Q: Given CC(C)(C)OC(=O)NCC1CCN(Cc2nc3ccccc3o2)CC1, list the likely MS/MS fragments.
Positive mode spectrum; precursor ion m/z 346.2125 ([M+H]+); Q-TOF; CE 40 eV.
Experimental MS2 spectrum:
strong (>30%): 110.097 127.124 171.114 229.134
medium (5-30%): 96.082 132.045 153.103
weak (<5%): 82.065 227.176
